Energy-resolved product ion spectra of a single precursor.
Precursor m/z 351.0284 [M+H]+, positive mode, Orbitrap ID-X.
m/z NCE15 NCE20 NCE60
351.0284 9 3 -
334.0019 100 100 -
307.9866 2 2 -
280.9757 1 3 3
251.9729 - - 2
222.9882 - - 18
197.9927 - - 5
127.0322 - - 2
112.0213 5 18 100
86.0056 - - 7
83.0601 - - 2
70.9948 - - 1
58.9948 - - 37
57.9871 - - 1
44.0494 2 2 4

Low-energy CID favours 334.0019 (C12H8ClF3N3OS+), whereas high-energy CID favours 112.0213 (C5H6NS+).
- Write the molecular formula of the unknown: C12H10ClF3N4OS
- Give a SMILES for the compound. CC(N)c1ncc(C(=O)Nc2cc(C(F)(F)F)c(Cl)cn2)s1
